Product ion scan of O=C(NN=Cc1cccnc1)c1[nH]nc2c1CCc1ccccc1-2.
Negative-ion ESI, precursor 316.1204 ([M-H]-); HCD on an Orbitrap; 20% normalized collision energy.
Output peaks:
picco 41.9980 int. 7
picco 169.0762 int. 13
picco 196.0631 int. 4
picco 212.0819 int. 100
picco 288.1131 int. 6
picco 316.1192 int. 90
